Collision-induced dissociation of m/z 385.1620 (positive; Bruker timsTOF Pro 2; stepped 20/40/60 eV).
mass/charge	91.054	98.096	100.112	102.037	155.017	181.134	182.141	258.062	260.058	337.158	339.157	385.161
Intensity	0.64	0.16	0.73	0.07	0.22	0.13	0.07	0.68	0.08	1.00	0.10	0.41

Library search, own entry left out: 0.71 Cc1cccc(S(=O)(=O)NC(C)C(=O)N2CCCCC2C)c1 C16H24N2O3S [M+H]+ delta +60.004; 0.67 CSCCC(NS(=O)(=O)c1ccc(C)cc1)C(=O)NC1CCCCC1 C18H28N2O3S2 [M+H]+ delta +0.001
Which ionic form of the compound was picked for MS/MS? [M+H]+
Give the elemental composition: C18H28N2O3S2
Which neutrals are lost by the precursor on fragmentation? CH4S (methanethiol) to 337.158
Identify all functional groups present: amide; sulfonamide; thioether; benzene ring; piperidine
Connectivity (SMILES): C1CN(C(=O)C(CCSC)NS(=O)(=O)c2ccc(C)cc2)CCC1C
